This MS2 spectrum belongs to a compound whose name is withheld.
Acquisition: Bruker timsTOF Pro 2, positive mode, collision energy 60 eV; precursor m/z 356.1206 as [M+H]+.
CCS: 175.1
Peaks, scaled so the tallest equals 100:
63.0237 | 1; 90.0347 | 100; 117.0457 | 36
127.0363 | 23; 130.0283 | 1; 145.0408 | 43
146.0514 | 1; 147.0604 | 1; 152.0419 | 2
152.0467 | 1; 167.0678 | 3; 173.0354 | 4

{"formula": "C19H15F2N3O2", "smiles": "O=C(c1n[nH]c(=O)c2ccccc12)N1CC(Cc2ccc(F)c(F)c2)C1", "name": "4-{3-[(3,4-difluorophenyl)methyl]azetidine-1-carbonyl}-1,2-dihydrophthalazin-1-one"}
